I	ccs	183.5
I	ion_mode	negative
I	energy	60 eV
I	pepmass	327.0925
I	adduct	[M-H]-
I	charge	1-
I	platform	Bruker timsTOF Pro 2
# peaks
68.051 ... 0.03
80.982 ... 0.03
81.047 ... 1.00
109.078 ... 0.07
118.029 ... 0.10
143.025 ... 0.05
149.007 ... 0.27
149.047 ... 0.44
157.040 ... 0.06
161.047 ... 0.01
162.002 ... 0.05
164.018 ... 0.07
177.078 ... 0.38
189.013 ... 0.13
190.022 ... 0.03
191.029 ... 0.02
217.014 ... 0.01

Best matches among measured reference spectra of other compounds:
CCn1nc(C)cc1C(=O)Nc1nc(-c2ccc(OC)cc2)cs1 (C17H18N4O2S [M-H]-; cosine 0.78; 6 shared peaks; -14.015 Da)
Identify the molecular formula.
C16H16N4O2S
Calculated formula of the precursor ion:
C16H15N4O2S-
What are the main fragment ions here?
190.022 C9H6N2OS-, 189.013 C9H5N2OS-, 118.029 C7H4NO-, 109.078 C6H9N2-, 81.047 C4H5N2-
What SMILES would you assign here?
CCn1nc(C)cc1C(=O)Nc1nc(-c2cccc(O)c2)cs1
